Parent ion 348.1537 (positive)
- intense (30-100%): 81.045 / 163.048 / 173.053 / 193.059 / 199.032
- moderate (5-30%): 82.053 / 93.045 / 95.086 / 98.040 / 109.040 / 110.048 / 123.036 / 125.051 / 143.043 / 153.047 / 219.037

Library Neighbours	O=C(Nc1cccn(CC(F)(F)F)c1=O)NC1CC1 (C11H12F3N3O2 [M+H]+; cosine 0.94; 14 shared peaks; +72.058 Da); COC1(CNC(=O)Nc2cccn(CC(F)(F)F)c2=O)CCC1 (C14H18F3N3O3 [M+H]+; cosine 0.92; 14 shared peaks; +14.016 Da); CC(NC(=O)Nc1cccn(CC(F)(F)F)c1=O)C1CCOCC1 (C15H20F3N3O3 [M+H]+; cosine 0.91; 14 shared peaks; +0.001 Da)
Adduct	[M+H]+
Neutral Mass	347.1457
Formula	C15H20F3N3O3
Precursor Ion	C15H21F3N3O3+
Fragments	219.037 C8H6F3N2O2+, 193.059 C7H8F3N2O+, 163.048 C6H6F3N2+, 110.048 C5H6N2O+, 81.045 C4H5N2+
Groups	urea, pyridine, trifluoromethyl
Smiles	O=C(NCCC1CCCCO1)Nc1cccn(CC(F)(F)F)c1=O
Name	1-[2-(oxan-2-yl)ethyl]-3-[2-oxo-1-(2,2,2-trifluoroethyl)-1,2-dihydropyridin-3-yl]urea
Instrument	Bruker timsTOF Pro 2
Collision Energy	60 eV
Ccs	175.6
